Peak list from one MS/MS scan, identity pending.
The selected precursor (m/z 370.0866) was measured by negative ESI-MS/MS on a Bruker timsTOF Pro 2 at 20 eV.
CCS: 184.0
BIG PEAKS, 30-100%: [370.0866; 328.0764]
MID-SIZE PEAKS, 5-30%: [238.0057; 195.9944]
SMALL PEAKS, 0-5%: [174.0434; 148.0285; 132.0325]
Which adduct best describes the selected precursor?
[M-H]-
Which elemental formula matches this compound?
C18H17N3O4S
Common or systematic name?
7-(1,2,3,4-tetrahydroquinoline-1-sulfonyl)-2,3,4,5-tetrahydro-1H-1,5-benzodiazepine-2,4-dione
Assigned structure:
O=C1CC(=O)Nc2cc(S(=O)(=O)N3CCCc4ccccc43)ccc2N1
